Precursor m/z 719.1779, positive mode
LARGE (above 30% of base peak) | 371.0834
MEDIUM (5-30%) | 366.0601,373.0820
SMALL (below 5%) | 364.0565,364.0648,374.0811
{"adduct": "[2M+Na]+", "formula": "C17H17FN2O3S", "fragments": "371.0834 C17H17FN2NaO3S+", "rdbe": "10", "instrument": "Bruker timsTOF Pro 2", "collision_energy": "40 eV", "ccs": "240.4"}
